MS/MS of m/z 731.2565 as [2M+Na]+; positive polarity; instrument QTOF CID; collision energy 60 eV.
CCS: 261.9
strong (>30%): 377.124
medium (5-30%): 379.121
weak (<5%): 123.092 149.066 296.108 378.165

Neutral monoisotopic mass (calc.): 354.1346
Proposed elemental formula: C17H23ClN2O4
Can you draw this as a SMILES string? CNC(=O)C1(COC)CCCN1Cc1cc2c(cc1Cl)OCCO2
